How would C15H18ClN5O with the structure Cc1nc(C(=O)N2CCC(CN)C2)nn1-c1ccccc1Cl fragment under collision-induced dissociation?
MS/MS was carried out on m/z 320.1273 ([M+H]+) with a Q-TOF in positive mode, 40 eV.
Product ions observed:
MZ	Intensity	ion
82.0657	25	C5H8N+
84.0811	56	C5H10N+
111.0000	32	C6H4Cl+
127.0874	30	C6H11N2O+
139.0065	26
151.0064	215
152.0269	99
179.0014	48
194.0486	87	C9H9ClN3+
219.0436	21	C10H8ClN4+
220.0279	999	C10H7ClN3O+
221.0588	29	C10H10ClN4+
222.0437	442	C10H9ClN3O+
233.0595	60	C11H10ClN4+
237.0549	29	C10H10ClN4O+
238.0386	129
CCS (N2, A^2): 173.8
